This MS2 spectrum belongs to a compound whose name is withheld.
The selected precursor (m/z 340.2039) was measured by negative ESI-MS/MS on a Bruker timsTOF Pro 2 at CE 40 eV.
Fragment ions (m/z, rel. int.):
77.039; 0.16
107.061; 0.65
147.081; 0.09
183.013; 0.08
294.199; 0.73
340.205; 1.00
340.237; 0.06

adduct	[M-H]-
formula	C20H27N3O2
smiles	Cc1cc(CN2CCC(C(CC(=O)O)c3ccccc3)CC2)nn1C
